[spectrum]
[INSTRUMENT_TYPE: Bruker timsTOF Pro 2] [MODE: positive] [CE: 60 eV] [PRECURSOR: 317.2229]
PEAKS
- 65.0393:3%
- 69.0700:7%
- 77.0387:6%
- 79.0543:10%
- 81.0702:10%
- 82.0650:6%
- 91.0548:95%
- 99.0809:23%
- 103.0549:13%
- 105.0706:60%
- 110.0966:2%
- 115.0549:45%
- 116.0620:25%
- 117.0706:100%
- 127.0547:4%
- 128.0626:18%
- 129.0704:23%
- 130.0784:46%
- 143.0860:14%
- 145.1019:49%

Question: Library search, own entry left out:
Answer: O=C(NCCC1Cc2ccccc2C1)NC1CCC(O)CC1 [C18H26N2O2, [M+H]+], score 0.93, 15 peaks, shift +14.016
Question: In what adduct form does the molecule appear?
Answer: [M+H]+
Question: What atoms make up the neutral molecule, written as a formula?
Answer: C19H28N2O2
Question: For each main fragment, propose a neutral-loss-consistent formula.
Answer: 117.0706 C9H9+; 105.0706 C8H9+; 91.0548 C7H7+
Question: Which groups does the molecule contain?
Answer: urea, benzene ring
Question: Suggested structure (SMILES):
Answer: O1CCC(CN(C)C(=O)NC2CCCCc3ccccc32)CC1
Question: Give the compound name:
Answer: 3-methyl-3-[(oxan-4-yl)methyl]-1-{6,7,8,9-tetrahydro-5H-benzo[7]annulen-5-yl}urea
